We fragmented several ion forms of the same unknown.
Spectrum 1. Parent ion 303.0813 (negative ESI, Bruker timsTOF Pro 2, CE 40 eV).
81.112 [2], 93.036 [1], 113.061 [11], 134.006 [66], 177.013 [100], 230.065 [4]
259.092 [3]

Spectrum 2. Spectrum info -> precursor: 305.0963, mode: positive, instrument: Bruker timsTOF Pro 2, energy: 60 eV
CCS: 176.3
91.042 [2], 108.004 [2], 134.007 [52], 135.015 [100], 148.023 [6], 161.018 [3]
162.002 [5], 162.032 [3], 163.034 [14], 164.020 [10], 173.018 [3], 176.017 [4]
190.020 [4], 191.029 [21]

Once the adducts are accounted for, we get 304.0886 from 303.0813 as [M-H]-; 304.0890 from 305.0963 as [M+H]+.
Q: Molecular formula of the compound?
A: C15H16N2O3S
Q: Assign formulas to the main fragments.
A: from the [M-H]- precursor, 230.065 C13H12NOS-; 177.013 C8H5N2OS-; 134.006 C7H4NS-; 113.061 C6H9O2-
Q: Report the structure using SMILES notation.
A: O=C(NCC(CC1CC1)C(=O)O)c1cnc2ccsc2c1
Q: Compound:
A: 2-(cyclopropylmethyl)-3-({thieno[3,2-b]pyridin-6-yl}formamido)propanoic acid
